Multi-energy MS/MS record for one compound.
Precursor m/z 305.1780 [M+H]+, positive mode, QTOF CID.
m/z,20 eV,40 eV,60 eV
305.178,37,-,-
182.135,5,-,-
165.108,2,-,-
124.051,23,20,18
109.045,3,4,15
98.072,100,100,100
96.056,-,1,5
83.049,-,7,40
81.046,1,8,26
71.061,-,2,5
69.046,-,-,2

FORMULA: C16H21FN4O
SMILES: CC(C)C(Cc1ccc(F)cc1)NC(=O)Nc1ccnn1C
